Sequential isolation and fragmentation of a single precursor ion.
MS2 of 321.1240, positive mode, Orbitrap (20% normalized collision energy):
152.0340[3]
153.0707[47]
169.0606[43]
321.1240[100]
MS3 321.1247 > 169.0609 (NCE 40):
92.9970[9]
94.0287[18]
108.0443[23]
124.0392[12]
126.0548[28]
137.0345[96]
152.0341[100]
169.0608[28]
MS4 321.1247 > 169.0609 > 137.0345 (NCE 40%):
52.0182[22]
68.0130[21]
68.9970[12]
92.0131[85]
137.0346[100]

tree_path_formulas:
C16H18FN2O4+ -(C9H9FO)-> C7H9N2O3+ -(CH4O)-> C6H5N2O2+
{"adduct": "[M+H]+", "formula": "C16H17FN2O4", "smiles": "COc1ccc(C(C)NC(=O)c2c[nH]c(=O)cc2OC)cc1F"}
